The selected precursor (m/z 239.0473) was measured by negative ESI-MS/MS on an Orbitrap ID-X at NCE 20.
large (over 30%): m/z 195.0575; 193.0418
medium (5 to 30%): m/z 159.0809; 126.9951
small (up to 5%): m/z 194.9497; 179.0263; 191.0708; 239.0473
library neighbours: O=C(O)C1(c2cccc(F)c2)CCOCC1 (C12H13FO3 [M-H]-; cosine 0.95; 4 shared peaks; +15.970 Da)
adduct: [M-H]-
candidate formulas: C10H9FN2O4 (-0.2 ppm), C7H14Cl2N4O (+0.5 ppm), C6H14ClN4O2P (+1.2 ppm), C12H13ClO3 (-3.1 ppm), C5H10ClFN6O2 (+3.3 ppm); 9 CHNOPSFCl formulas within 5 ppm
formula: C12H13ClO3
precursor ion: C12H12ClO3-
fragments: 195.0575 C11H12ClO-; 193.0418 C11H10ClO-; 191.0708 C11H11O3-; 179.0263 C10H8ClO-; 159.0809 C11H11O-
smiles: O=C(O)C1(c2ccc(Cl)cc2)CCOCC1
